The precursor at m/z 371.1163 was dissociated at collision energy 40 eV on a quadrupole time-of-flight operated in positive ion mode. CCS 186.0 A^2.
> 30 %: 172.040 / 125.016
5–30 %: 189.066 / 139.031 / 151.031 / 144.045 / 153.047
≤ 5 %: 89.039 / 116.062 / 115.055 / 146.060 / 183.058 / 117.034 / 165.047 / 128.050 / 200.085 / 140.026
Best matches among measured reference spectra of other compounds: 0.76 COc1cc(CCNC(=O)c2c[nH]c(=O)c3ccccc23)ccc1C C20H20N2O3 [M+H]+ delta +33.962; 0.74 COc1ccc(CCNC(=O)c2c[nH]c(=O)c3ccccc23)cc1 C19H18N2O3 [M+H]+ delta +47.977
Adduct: [M+H]+
Formula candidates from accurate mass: C20H19ClN2O3 (+1.6 ppm), C12H20ClF5N2O3 (+2.1 ppm), C15H28Cl2N2S2 (+5.2 ppm), C15H21F3O5S (+7.7 ppm), C12H20F2N4O5S (-8.7 ppm); 126 CHNOPSFCl formulas within 10 ppm
Neutral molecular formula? C20H19ClN2O3
Tentative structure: C(COC)C(NC(=O)c1c[nH]c(=O)c2ccccc12)c1ccc(Cl)cc1
